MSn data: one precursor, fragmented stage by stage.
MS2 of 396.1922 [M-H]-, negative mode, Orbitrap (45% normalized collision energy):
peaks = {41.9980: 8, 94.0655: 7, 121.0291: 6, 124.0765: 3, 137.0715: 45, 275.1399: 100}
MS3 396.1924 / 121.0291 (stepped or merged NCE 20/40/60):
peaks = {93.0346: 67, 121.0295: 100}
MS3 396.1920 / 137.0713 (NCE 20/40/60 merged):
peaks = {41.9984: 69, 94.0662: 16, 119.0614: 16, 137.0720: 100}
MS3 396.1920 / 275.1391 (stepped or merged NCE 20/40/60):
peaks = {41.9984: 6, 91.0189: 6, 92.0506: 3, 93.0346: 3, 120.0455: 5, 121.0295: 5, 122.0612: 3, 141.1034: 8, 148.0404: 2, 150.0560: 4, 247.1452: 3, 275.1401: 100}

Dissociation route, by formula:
C22H26N3O4-, minus C15H21N3O2 gives C7H5O2-
C22H26N3O4-, minus C15H17NO3 gives C7H9N2O-
C22H26N3O4-, minus C7H7NO gives C15H19N2O3-
- Candidate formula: C22H27N3O4
- Inferred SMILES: Cc1cc(C)c(C(=O)N2CCC(CC(=O)NCc3ccc4c(c3)OCO4)CC2)[nH]1
- Name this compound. N-[(2H-1,3-BENZODIOXOL-5-YL)METHYL]-2-[1-(3,5-DIMETHYL-1H-PYRROLE-2-CARBONYL)PIPERIDIN-4-YL]ACETAMIDE
